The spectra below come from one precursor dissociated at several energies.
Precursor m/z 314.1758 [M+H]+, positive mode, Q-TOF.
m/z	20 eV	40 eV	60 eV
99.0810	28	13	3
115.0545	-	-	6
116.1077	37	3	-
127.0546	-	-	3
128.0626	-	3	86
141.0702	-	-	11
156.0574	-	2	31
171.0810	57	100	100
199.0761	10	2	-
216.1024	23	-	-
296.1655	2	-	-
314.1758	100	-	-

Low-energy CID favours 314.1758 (C19H24NO3+), whereas high-energy CID favours 171.0810 (C12H11O+).
Molecular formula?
C19H23NO3
Best-matching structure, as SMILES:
COc1ccc2cccc(CC(=O)NC3(C)CCCOC3)c2c1
